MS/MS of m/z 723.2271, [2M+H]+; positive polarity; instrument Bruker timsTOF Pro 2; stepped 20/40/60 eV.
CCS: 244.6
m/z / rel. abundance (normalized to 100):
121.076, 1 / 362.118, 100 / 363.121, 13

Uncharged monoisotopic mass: 361.1096. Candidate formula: C17H19N3O4S. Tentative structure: CN(CC1CCc2nccn2C1)S(=O)(=O)c1ccc2c(c1)C(=O)OC2.
